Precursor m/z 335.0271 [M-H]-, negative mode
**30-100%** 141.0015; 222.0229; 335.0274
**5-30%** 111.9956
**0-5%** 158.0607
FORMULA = C15H13ClN2O3S
SMILES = O=C(NC1CCS(=O)(=O)c2ccccc21)c1ccncc1Cl
INSTRUMENT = Bruker timsTOF Pro 2
COLLISION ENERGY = 20 eV
CCS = 173.0
